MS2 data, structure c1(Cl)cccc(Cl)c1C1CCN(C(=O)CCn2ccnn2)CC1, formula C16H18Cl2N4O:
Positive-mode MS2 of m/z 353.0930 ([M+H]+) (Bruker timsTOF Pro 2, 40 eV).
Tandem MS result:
> 142.079 164 [C11H10+]
> 143.086 209 [C11H11+]
> 158.977 595 [C7H5Cl2+]
> 163.032 58 [C10H8Cl+]
> 177.048 431 [C11H10Cl+]
> 178.055 737 [C11H11Cl+]
> 184.993 306 [C9H7Cl2+]
> 213.024 797 [C11H11Cl2+]
> 228.035 91 [C11H12Cl2N+]
> 256.030 196 [C12H12Cl2NO+]
> 256.066 107 [C13H16Cl2N+]
> 284.061 999 [C14H16Cl2NO+]
